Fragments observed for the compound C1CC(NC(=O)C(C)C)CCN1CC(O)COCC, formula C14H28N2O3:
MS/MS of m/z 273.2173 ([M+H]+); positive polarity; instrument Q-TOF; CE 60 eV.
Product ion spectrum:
30-100%: m/z 98.097 [C6H12N+]
5-30%: m/z 70.067 [C4H8N+] / 80.051 [C5H6N+] / 82.066 [C5H8N+] / 83.074 [C5H9N+] / 84.081 [C5H10N+] / 96.082 [C6H10N+] / 108.081 [C7H10N+] / 120.082 [C8H10N+] / 122.097 [C8H12N+] / 140.108 [C8H14NO+]
CCS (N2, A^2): 167.4
